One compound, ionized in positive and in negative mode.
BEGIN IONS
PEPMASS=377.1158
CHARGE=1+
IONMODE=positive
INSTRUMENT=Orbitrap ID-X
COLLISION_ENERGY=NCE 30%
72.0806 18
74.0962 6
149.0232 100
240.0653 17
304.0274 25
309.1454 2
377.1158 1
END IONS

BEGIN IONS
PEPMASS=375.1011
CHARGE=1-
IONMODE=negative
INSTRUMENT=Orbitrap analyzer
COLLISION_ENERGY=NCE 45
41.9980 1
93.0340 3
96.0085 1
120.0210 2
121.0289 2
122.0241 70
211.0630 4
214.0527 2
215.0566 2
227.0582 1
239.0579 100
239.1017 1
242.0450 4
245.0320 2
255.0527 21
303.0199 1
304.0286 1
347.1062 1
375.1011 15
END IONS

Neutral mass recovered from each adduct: 376.1085 from 377.1158 as [M+H]+, 376.1084 from 375.1011 as [M-H]-.
Formula	C18H20N2O5S
Fragments	from the [M+H]+ precursor, 304.0274 C14H10NO5S+; 240.0653 C14H10NO3+; 149.0232 C8H5O3+; 74.0962 C4H12N+; 72.0806 C4H10N+
Smiles	c1cc(NC(=O)c2ccc3c(c2)OCO3)ccc1S(=O)(=O)N(CC)CC
